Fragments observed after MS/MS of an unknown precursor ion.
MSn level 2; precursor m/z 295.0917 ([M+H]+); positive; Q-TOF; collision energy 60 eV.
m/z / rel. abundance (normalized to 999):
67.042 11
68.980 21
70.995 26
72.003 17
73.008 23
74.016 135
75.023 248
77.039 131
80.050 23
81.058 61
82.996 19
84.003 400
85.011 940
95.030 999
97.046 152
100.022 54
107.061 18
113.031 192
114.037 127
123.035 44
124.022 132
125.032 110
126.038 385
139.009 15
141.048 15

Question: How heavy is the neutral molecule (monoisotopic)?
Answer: 294.0838
Question: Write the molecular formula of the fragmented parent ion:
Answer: C14H16FN2O2S+
Question: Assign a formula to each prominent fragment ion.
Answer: 126.038 C6H8NS+, 124.022 C6H6NS+, 97.046 C6H6F+, 95.030 C6H4F+, 75.023 C6H3+
Question: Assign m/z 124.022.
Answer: C6H6NS+
Question: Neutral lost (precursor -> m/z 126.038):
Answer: C8H8FNO2
Question: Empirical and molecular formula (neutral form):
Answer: C14H15FN2O2S
Question: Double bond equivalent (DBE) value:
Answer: 8
Question: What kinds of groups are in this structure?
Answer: amide, benzene ring, thiazole, aryl fluoride
Question: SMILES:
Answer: C(Cc1csc(C)n1)NC(=O)COc1ccc(F)cc1
